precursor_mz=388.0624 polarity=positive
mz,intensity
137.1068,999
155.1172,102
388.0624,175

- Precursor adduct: [M+H]+
- What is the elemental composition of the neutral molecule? C13H18IN5O
- What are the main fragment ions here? 137.1068 C8H13N2+
- SMILES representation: Cn1ncc(I)c1C(=O)NCc1cc(C(C)(C)C)n[nH]1
- Instrument: Orbitrap ID-X
- Collision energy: NCE 20
